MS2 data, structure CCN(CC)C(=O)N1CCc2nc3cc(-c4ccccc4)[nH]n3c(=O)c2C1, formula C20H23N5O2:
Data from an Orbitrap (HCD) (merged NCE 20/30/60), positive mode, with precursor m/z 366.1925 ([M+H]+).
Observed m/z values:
366.1919(58),293.1033(100),250.0978(22),249.1145(5),238.0979(18),222.1024(10),210.1035(2),196.0874(3),195.0921(4),194.0970(2),165.0664(5),143.0605(3),117.1020(2),110.0235(3),100.0755(26),96.0442(2),80.0492(3),74.0962(15),72.0441(24),44.0129(5)
